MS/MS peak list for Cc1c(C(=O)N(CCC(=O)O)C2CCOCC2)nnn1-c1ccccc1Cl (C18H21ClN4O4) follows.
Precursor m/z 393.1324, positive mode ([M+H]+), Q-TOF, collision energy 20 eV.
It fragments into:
393.133 (58), 365.127 (6), 333.112 (5), 321.075 (22), 309.075 (100), 291.065 (32), 281.069 (9), 249.054 (13), 239.059 (7), 238.038 (7), 221.048 (21), 220.027 (6), 210.032 (7), 192.022 (40), 166.042 (19), 152.027 (6)
CCS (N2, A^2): 191.9
